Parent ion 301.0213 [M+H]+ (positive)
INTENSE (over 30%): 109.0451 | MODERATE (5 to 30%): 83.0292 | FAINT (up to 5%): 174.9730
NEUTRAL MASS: 300.0136
CANDIDATE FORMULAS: C12H10ClFN2O2S (+1.6 ppm), C11H10FN2O3PS (+2.2 ppm), C8H3F3N8S (-4.4 ppm), C11H8O10 (+7.6 ppm), C13H5FN4O2S (+7.7 ppm); 77 CHNOPSFCl formulas within 10 ppm
FORMULA: C12H10ClFN2O2S
SMILES: O=S(=O)(Cc1cccc(F)c1)Nc1cc(Cl)ccn1
INSTRUMENT: Bruker timsTOF Pro 2
COLLISION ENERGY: 40 eV
CCS: 156.4
